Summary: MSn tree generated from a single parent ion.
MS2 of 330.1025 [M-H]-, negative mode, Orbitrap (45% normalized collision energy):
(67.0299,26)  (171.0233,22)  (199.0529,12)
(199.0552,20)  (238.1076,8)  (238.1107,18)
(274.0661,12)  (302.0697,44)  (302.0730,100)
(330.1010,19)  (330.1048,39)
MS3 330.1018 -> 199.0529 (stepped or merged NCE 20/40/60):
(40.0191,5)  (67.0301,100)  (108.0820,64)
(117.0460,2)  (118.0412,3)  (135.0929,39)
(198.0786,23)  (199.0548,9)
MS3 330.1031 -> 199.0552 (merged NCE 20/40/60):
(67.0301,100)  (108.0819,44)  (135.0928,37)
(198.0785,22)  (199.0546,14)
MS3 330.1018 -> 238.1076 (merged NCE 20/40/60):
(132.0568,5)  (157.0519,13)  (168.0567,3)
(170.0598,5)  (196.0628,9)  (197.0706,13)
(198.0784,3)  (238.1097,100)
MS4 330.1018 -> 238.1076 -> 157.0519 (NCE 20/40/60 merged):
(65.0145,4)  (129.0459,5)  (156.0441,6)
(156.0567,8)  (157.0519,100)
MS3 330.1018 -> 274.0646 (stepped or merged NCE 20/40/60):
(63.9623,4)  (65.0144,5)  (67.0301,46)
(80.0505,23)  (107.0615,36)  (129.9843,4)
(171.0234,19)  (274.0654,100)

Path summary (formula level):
C15H16N5O2S- -(C7H5N3)-> C8H11N2O2S-
C15H16N5O2S- -(C2H4N2)-> C13H12N3O2S-
Which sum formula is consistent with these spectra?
C15H17N5O2S
In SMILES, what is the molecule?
O=S(=O)(Nc1cccc2cn[nH]c12)c1ccnn1CC1CCC1
